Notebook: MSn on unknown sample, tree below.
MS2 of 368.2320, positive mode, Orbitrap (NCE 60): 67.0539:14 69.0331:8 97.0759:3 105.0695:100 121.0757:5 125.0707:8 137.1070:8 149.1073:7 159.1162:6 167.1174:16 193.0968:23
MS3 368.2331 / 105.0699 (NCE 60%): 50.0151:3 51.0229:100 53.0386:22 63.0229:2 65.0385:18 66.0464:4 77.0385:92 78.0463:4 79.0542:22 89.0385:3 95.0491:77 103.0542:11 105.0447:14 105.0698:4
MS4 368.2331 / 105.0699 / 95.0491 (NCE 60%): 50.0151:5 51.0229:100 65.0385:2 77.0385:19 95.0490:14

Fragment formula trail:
C22H30N3O2+, minus C14H21N3O2 gives C8H9+
Question: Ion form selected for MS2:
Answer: [M+H]+
Question: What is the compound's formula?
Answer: C22H29N3O2
Question: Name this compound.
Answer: (2R,3R)-2-(1-ethyl-1H-imidazol-2-yl)-N-[1-(3-methylphenyl)cyclopentyl]oxolane-3-carboxamide
Question: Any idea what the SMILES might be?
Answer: CCn1ccnc1C1OCCC1C(=O)NC1(c2cccc(C)c2)CCCC1
